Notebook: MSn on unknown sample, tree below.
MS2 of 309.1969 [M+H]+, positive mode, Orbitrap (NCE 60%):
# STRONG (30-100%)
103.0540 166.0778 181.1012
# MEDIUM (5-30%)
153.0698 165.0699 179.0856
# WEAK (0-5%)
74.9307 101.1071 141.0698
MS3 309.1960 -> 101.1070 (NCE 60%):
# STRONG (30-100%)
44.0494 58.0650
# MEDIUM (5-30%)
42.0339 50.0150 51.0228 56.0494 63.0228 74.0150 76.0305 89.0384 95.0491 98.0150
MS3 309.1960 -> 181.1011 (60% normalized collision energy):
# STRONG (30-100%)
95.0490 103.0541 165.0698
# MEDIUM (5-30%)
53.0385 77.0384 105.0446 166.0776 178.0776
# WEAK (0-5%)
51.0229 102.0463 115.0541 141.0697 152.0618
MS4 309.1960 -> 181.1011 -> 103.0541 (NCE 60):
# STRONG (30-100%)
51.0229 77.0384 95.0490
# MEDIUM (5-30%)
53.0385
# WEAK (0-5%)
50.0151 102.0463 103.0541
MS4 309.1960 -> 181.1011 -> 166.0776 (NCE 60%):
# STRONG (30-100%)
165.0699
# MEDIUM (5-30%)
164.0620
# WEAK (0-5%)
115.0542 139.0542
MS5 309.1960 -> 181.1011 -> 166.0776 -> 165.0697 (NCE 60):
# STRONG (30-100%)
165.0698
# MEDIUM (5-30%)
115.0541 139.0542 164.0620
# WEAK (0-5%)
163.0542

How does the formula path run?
C20H25N2O+ -(C15H12O)-> C5H13N2+
C20H25N2O+ -(C6H12N2O)-> C14H13+ -(C6H6)-> C8H7+
C20H25N2O+ -(C6H12N2O)-> C14H13+ -(CH3)-> C13H10+ -(H)-> C13H9+
FORMULA	C20H24N2O
SMILES	CN1CCN(C(=O)C(C)(c2ccccc2)c2ccccc2)CC1
NAME	1-(2,2-diphenylpropanoyl)-4-methylpiperazine
